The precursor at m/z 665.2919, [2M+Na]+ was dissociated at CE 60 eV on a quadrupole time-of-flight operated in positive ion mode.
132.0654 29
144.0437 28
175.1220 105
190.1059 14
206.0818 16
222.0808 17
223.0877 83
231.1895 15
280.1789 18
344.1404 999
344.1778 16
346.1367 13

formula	C16H23N3O2S
fragments	344.1404 C16H23N3NaO2S+; 223.0877 C9H16N2NaOS+
smiles	CCCCn1c(S(=O)(=O)Cc2ncccc2C)nc(C)c1C
